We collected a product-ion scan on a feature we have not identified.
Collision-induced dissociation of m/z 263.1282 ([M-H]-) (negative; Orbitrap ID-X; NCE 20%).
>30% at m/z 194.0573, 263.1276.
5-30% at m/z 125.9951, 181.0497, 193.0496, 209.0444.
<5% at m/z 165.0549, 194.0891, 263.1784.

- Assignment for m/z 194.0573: C10H10O4-
- From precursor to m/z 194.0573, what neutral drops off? C5H9
- What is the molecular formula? C15H20O4
- Biosynthetic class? Terpenoids > Meroterpenoids > Polyprenylated cyclic polyketides (Hop meroterpenoids)
- Functional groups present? ketone; prenyl
- What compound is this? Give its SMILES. CC(C)=CCC1(CC=C(C)C)C(=O)C(O)=C(O)C1=O
- Name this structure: hulupinic acid
- Which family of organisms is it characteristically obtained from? Cannabaceae
